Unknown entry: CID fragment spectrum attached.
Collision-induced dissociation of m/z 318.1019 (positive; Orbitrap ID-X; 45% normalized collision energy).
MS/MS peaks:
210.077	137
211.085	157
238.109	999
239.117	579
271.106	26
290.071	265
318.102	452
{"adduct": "[M+H]+", "precursor_ion": "C14H16N5O2S+", "neutral_losses": "C2H4 (ethylene) to 290.071", "formula": "C14H15N5O2S", "rdbe": "10", "smiles": "CCn1cnc2c(Nc3ccc(S(C)(=O)=O)cc3)ncnc21", "name": "9-ethyl-N-(4-methanesulfonylphenyl)-9H-purin-6-amine"}
